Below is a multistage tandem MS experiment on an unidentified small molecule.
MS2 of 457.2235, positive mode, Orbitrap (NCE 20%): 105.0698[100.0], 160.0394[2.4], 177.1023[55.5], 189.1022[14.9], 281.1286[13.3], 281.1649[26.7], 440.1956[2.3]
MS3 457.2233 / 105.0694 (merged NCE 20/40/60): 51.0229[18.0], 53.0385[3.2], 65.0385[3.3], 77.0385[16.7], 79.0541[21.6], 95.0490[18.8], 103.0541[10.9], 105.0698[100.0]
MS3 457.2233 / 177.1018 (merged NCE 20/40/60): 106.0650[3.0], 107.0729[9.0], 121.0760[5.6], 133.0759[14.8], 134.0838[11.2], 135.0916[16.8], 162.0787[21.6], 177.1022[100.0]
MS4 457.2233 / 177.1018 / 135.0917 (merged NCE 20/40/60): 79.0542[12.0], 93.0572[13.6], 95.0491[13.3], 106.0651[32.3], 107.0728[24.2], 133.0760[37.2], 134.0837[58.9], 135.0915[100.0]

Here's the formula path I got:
C27H29N4O3+, minus C19H20N4O3 gives C8H9+
C27H29N4O3+, minus C17H16N2O2 gives C10H13N2O+, minus C2H2O gives C8H11N2+
Ionization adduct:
[M+H]+
So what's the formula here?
C27H28N4O3
Structure, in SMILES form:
Cc1ccc(CNC(=O)c2cccc(CNC(=O)Nc3ccc4c(c3)CCC(=O)N4C)c2)cc1
